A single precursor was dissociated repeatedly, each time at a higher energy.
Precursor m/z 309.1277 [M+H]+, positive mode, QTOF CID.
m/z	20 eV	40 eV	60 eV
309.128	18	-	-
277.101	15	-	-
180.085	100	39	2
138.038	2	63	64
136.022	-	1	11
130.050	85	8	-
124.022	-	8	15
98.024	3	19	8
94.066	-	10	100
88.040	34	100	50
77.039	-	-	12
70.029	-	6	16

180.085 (C10H14NS+) is most intense at low collision energy but is overtaken by 94.066 (C6H8N+) at high collision energy.
Question: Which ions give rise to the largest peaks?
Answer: 277.101 C14H17N2O2S+, 180.085 C10H14NS+, 138.038 C7H8NS+, 136.022 C7H6NS+, 130.050 C5H8NO3+, 124.022 C6H6NS+, 98.024 C4H4NO2+, 94.066 C6H8N+
Question: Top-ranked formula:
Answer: C15H20N2O3S
Question: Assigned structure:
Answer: COC(=O)NCCC(=O)N1CCC(C)Sc2ccccc21
Question: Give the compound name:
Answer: methyl N-[3-(2-methyl-2,3,4,5-tetrahydro-1,5-benzothiazepin-5-yl)-3-oxopropyl]carbamate
